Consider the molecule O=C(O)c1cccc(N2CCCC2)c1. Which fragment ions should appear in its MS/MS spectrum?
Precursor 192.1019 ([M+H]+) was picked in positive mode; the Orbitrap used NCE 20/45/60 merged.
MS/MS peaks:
HIGH (>30%) | 192.102, 150.055
MID (5-30%) | 104.049, 79.054, 95.049, 65.038, 118.065, 106.065
LOW (<5%) | 55.054, 132.044
